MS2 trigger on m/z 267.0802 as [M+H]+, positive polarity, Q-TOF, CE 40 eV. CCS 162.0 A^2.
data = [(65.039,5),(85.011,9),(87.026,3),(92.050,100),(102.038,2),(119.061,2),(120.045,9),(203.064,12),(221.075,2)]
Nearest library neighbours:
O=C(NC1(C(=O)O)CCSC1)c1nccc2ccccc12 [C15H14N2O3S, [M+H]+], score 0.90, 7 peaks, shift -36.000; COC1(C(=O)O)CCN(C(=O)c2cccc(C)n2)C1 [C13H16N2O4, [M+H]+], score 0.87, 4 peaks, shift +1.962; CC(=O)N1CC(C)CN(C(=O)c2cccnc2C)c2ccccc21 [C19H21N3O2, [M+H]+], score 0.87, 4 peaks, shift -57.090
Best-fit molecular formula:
C12H14N2O3S
Present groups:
carboxylic acid; amide; thioether; pyridine
Molecular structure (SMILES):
c1(C)cccc(C(=O)NC2(C(=O)O)CCSC2)n1
